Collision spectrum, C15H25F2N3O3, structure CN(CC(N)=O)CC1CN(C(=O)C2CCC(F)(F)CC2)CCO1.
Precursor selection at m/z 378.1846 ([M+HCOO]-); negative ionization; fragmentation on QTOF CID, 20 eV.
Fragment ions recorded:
Small [≤ 5 %]: [186.089	233.112]
Medium [5–30 %]: [87.056 [C3H7N2O-]	163.056	206.099 [C12H13FNO-]]
Large [> 30 %]: [332.179 [C15H24F2N3O3-]	378.186]
